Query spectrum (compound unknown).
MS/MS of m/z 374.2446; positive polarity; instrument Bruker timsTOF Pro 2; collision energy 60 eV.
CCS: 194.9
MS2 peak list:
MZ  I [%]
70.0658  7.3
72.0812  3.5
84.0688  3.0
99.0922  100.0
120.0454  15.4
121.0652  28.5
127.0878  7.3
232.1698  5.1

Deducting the [M+H]+ adduct from the precursor gives 374.2446 - 1.0073 = 373.2373 Da.
Of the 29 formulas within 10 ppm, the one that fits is C21H31N3O3 (+2.1 ppm, RDBE 8).
Here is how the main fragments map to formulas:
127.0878 C6H11N2O+, loss of C15H21NO2
121.0652 C8H9O+, loss of C13H23N3O2; methoxybenzyl
120.0454 C7H6NO+, loss of C14H26N2O2
99.0922 C5H11N2+, loss of C16H21NO3
70.0658 C4H8N+, loss of C17H24N2O3
Spectrum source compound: COc1ccc(CCC2CCN(C(=O)CN3CCN(C)C(=O)C3)CC2)cc1, C21H31N3O3.
